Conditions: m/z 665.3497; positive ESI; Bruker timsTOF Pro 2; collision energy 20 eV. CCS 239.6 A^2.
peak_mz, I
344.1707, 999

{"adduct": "[2M+Na]+", "formula": "C15H23N5O3"}
